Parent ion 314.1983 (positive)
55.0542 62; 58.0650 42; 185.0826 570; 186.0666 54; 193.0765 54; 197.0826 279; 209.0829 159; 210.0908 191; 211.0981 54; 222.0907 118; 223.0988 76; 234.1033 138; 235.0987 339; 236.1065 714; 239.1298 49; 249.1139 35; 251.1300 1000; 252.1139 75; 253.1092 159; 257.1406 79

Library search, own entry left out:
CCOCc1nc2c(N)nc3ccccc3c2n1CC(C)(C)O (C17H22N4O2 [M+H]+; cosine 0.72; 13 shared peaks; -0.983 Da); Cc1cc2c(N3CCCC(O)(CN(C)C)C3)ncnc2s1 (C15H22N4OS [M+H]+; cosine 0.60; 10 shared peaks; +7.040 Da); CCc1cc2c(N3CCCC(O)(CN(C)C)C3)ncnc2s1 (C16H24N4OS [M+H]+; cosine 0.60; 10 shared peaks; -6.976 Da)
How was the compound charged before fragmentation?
[M+H]+
Monoisotopic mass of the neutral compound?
313.1903
Assigned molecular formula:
C17H23N5O
Report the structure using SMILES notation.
CCNCc1nc2c(N)nc3ccccc3c2n1CC(C)(C)O
Proposed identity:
Gardiquimod
Instrument:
Orbitrap ID-X
Which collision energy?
60% (normalized)
